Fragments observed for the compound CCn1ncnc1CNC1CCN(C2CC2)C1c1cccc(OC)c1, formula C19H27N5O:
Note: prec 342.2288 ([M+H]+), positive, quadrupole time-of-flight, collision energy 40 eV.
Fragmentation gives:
ABUNDANT, over 30%:
98.0717 [C4H8N3+], 159.0799 [C11H11O+], 176.1072 [C11H14NO+], 188.1072 [C12H14NO+], 216.1386 [C14H18NO+]
LESS ABUNDANT, 5 to 30%:
70.0405 [C2H4N3+], 91.0546 [C7H7+], 121.0651 [C8H9O+], 144.0571, 147.0762, 160.0781, 162.0918 [C10H12NO+], 163.0990 [C8H11N4+], 173.0855, 174.0916 [C11H12NO+], 175.0982 [C9H11N4+], 201.1148 [C11H13N4+], 214.1232 [C14H16NO+]
Ion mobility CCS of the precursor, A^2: 183.6
